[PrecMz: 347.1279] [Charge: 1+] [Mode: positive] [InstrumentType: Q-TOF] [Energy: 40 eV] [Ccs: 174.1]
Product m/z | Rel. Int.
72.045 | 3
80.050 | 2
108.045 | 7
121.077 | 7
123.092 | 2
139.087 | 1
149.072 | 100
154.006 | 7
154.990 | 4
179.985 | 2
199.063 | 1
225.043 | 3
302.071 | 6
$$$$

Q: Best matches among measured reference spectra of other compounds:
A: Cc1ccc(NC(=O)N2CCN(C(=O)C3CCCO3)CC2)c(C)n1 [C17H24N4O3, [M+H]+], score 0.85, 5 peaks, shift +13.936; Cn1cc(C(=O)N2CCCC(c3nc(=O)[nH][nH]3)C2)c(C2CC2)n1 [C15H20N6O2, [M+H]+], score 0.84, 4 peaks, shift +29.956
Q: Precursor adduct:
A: [M+H]+
Q: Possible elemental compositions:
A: C20H20F2OS (+1.0 ppm), C17H19ClN4O2 (+2.8 ppm), C12H20Cl2N8 (+5.3 ppm), C16H20F2O6 (-6.3 ppm); 88 CHNOPSFCl formulas within 10 ppm
Q: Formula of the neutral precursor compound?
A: C17H19ClN4O2
Q: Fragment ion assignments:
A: 154.006 C7H5ClNO+; 149.072 C8H9N2O+; 121.077 C7H9N2+
Q: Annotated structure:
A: CCc1nc(C)ncc1C(=O)Nc1ccc(C(=O)N(C)C)c(Cl)c1
Q: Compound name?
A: N-[3-chloro-4-(dimethylcarbamoyl)phenyl]-4-ethyl-2-methylpyrimidine-5-carboxamide
